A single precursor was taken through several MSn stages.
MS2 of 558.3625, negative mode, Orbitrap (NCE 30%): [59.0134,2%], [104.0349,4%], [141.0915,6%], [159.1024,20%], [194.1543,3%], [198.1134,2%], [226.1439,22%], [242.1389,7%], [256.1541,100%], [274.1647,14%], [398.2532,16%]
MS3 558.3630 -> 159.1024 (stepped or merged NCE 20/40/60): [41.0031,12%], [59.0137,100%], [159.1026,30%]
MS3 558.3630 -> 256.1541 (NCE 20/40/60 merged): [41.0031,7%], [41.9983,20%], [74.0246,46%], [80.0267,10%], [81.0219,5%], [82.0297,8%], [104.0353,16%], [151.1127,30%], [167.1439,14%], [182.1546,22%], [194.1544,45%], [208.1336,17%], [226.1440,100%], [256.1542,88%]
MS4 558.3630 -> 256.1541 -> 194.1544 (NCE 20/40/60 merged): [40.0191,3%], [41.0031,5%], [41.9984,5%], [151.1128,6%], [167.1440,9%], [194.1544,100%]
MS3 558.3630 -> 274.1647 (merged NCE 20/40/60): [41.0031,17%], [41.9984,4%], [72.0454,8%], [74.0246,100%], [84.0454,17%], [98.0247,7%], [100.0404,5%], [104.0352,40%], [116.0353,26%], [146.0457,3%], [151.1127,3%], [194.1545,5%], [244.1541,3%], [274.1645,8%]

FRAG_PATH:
C29H52NO9- -(C21H37NO6)-> C8H15O3-
C29H52NO9- -(C16H30O5)-> C13H22NO4- -(CH2O3)-> C12H20NO-
C29H52NO9- -(C16H28O4)-> C13H24NO5-
Fragmented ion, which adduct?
[M-H]-
Formula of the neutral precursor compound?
C29H53NO9
Give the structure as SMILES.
CC(C)CCCCC(CC(=O)NC(CO)C(=O)O)OC(=O)CC(CCC(C)C)OC(=O)CC(O)CCC(C)C
